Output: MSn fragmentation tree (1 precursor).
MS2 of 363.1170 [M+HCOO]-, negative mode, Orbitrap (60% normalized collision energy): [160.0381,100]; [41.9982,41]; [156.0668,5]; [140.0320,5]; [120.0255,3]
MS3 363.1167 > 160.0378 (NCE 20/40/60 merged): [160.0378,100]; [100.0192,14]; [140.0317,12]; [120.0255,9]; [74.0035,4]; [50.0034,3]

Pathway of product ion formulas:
C15H18F3N2O5- -(C8H13NO5)-> C7H5F3N-
- Chemical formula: C14H17F3N2O3
- Give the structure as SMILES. FC(F)(F)c1ccccc1NC(=O)NCC1(O)CCOCC1
